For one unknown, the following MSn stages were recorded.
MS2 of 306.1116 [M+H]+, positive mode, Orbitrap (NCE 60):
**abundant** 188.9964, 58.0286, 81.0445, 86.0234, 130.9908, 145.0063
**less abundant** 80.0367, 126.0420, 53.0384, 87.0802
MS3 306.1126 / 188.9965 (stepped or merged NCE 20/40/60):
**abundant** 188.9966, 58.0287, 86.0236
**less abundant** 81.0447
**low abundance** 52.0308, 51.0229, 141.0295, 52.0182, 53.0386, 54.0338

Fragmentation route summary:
C11H20N3O5S+, minus C6H15NO gives C5H5N2O4S+
FORMULA: C11H19N3O5S
SMILES: CC(C)C(C)(O)CNS(=O)(=O)c1cnn(CC(=O)O)c1
